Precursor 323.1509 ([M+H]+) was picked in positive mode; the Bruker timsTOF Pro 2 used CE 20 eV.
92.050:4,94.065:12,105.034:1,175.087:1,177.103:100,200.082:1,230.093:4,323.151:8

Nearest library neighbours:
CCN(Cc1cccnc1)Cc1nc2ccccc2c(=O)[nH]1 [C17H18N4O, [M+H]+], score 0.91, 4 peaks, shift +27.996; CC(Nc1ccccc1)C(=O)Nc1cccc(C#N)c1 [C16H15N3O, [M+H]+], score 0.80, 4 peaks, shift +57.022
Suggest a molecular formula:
C18H18N4O2
What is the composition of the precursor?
C18H19N4O2+
What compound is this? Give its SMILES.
c1ccc(-c2nc(C3COCCN3Cc3cccnc3)no2)cc1
